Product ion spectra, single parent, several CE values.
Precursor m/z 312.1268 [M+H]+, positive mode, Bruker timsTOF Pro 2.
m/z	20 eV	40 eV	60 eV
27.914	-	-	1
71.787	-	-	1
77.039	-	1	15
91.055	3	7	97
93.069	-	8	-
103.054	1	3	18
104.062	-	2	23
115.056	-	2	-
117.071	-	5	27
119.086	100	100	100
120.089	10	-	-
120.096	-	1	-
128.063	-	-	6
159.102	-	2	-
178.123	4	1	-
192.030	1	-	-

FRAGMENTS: 119.086 C9H11+; 117.071 C9H9+; 104.062 C8H8+; 103.054 C8H7+; 91.055 C7H7+; 77.039 C6H5+
FORMULA: C15H21NO4S
SMILES: Cc1ccc(C)c(COC(=O)CN2CCS(=O)(=O)CC2)c1
